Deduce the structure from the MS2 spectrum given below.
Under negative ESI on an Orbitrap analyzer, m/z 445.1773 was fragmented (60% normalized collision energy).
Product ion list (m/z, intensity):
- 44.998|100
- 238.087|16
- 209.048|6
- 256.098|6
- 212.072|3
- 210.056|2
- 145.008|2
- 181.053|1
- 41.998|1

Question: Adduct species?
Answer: [M+HCOO]-
Question: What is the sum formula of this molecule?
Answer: C25H24N2O3
Question: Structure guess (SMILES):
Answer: CCN1C(=O)c2ccccc2Oc2ccc(C(=O)NCC(C)c3ccccc3)cc21
Question: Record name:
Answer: 10-ETHYL-11-OXO-N-(2-PHENYLPROPYL)-10,11-DIHYDRODIBENZO[B,F][1,4]OXAZEPINE-8-CARBOXAMIDE
